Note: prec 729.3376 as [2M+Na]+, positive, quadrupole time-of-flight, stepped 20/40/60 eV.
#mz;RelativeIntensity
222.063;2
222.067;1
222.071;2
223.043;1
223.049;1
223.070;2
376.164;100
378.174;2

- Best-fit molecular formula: C20H23N3O3
- Assign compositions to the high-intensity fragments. 376.164 C20H23N3NaO3+
- Substructures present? carboxylic acid, amide, pyridine
- Write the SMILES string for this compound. O=C(NC1CCCCCCC1C(=O)O)c1ccc(-c2ccccn2)nc1
- Compound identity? 2-{[2,2'-bipyridine]-5-amido}cyclooctane-1-carboxylic acid
